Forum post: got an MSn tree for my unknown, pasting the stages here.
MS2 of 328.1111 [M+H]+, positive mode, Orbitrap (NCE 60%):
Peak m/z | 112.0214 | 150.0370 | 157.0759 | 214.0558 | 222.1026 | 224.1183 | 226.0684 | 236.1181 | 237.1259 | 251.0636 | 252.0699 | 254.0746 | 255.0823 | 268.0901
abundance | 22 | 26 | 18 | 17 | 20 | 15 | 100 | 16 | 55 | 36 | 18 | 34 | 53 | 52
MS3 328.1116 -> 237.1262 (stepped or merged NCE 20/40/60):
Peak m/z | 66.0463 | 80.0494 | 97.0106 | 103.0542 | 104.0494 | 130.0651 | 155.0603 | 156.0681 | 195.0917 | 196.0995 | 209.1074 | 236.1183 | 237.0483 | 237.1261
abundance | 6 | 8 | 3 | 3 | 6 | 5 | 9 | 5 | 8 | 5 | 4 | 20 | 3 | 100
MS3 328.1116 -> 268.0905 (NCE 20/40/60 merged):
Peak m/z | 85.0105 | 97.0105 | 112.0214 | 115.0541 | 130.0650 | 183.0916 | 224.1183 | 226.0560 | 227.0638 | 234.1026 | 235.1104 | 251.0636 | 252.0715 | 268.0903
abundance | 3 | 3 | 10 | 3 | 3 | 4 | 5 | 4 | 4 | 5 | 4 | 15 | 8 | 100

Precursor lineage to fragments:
C17H18N3O2S+ -(C2H4O2)-> C15H14N3S+
Molecular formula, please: C17H17N3O2S
What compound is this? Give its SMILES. COC(=O)CSc1cc(C)nc2c(-c3ccccc3)c(C)nn12
